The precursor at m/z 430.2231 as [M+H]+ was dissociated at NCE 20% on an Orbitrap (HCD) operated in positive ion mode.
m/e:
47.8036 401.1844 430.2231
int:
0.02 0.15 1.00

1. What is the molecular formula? C25H27N5O2
2. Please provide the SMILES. c1c(C)c(NC(=O)COc2ccccc2)cc2nn(-c3ccc(N(CC)CC)cc3)nc12
